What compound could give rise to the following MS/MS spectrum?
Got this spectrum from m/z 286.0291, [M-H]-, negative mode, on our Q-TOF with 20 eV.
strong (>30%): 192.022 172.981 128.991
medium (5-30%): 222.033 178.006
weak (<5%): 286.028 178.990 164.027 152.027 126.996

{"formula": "C12H11ClFNO4", "groups": "carboxylic acid, amide, benzene ring, morpholine, aryl fluoride, aryl chloride", "smiles": "O=C(O)C1COCCN1C(=O)c1cc(Cl)ccc1F", "name": "4-(5-chloro-2-fluorobenzoyl)morpholine-3-carboxylic acid"}
